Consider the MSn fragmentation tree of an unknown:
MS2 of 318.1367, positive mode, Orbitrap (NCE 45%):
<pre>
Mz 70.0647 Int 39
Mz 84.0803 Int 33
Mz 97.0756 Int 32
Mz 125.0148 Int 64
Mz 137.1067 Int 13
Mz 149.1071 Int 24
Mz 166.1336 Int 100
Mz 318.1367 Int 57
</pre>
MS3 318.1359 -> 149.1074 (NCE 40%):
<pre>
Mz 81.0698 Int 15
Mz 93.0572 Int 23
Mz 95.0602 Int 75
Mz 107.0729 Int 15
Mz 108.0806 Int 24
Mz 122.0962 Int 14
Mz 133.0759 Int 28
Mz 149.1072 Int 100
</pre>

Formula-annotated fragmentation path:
C17H21ClN3O+ -(C8H8ClNO)-> C9H13N2+
1. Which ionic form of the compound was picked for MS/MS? [M+H]+
2. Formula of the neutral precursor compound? C17H20ClN3O
3. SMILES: Cn1cncc1C1CCCN(C(=O)Cc2ccccc2Cl)C1
